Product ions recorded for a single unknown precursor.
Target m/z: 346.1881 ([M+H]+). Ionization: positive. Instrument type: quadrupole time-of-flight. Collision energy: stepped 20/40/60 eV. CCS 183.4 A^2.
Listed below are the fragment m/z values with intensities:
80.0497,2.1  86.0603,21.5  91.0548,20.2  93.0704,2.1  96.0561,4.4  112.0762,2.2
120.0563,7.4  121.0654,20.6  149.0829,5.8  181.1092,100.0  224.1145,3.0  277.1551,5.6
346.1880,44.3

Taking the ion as [M+H]+, the neutral mass is 346.1881 - 1.0073 = 345.1808 Da.
Accurate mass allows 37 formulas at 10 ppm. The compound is C17H23N5O3 (+2.1 ppm, 9 rings plus double bonds).
Fragment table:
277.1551 C15H21N2O3+, loss of C2H3N3
181.1092 C8H13N4O+, loss of C9H11NO2
149.0829 C7H9N4+, loss of C10H15NO3
121.0654 C8H9O+, loss of C9H15N5O2
120.0563 C6H6N3+, loss of C11H18N2O3
91.0548 C7H7+, loss of C10H17N5O3; benzyl/tropylium
86.0603 C4H8NO+, loss of C13H16N4O2
Possible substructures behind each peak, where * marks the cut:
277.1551 *C1CC(OC)CN1CC(=O)NCc1ccccc1OC
181.1092 *CN1CC(OC)CC1c1ncn[nH]1
149.0829 *CN1CC(*)CC1c1ncn[nH]1
121.0654 *Cc1ccccc1OC
Hence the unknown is COc1ccccc1CNC(=O)CN1CC(OC)CC1c1ncn[nH]1, corresponding to C17H23N5O3.
